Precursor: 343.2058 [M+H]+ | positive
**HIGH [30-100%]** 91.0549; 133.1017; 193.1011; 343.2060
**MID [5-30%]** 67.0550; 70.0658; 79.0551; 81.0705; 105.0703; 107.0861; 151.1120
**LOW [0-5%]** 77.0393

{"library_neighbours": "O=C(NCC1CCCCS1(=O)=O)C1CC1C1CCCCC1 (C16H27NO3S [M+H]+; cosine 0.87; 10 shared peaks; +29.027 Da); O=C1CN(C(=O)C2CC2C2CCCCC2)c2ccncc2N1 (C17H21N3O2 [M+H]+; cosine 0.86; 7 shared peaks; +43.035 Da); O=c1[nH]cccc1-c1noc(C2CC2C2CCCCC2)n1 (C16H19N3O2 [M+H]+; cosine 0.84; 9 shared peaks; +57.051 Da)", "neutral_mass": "342.1977", "formula": "C17H30N2O3S", "fragments": "133.1017 C10H13+, 105.0703 C8H9+, 91.0549 C7H7+", "smiles": "CC(C)NS(=O)(=O)C1CCN(C(=O)C2CC2C2CCCCC2)C1", "instrument": "Bruker timsTOF Pro 2", "collision_energy": "stepped 20/40/60 eV", "ccs": "188.1"}
